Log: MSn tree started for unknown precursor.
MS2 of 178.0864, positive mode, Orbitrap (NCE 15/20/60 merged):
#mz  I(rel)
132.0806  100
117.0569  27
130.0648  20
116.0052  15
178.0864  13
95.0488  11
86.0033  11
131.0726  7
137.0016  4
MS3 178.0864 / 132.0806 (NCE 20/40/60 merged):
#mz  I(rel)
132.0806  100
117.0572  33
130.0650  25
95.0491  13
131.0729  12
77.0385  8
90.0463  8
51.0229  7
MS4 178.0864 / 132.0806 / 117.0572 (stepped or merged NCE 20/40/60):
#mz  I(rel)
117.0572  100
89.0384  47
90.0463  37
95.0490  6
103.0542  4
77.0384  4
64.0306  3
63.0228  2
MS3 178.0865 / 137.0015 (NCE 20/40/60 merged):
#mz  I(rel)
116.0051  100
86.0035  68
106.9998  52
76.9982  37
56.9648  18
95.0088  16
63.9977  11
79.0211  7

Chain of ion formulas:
C10H12NO2+, minus CH2O2 gives C9H10N+, minus CH3 gives C8H7N+
C10H12NO2+, minus H11NO gives C10HO+
Adduct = [M+H]+
Formula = C10H11NO2
Name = 1-(Phenylamino)cyclopropane-1-carboxylic acid
Smiles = O=C(O)C1(Nc2ccccc2)CC1
